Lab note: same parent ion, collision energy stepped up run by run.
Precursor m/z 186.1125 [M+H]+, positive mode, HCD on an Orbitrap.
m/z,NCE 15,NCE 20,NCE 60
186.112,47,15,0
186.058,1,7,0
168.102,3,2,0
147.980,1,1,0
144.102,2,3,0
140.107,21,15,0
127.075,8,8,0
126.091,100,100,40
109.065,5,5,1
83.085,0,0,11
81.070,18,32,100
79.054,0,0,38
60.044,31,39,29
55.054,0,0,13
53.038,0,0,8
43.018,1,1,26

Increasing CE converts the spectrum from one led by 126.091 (C7H12NO+) to one led by 81.070 (C6H9+).
Annotate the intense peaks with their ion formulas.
140.107 C8H14NO+, 126.091 C7H12NO+, 83.085 C6H11+, 81.070 C6H9+, 79.054 C6H7+, 60.044 C2H6NO+, 55.054 C4H7+, 43.018 C2H3O+
What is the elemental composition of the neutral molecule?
C9H15NO3
Structure, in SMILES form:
C1CC(C(=O)O)CCC1NC(C)=O
